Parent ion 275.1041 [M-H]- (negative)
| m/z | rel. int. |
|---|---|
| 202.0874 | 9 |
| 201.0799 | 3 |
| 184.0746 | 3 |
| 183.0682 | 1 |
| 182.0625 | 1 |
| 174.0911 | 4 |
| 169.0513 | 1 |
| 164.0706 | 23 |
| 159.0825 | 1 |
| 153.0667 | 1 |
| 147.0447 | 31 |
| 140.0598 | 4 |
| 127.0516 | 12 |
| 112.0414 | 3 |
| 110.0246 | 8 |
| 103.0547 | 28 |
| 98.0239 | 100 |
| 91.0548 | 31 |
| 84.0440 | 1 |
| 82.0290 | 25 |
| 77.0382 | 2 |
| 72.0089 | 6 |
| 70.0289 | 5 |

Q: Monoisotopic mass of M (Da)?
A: 276.1110
Q: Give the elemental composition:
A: C14H16N2O4
Q: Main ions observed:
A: 202.0874 C12H12NO2-, 164.0706 C9H10NO2-, 147.0447 C9H7O2-, 127.0516 C5H7N2O2-, 103.0547 C8H7-, 98.0239 C4H4NO2-, 91.0548 C7H7-, 82.0290 C4H4NO-
Q: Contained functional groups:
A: carboxylic acid, amide, lactam, benzene ring
Q: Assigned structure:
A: C(=O)(NC(Cc1ccccc1)C(=O)O)C1CNC(=O)C1
Q: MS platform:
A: Bruker timsTOF Pro 2
Q: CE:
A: 40 eV
Q: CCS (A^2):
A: 166.3
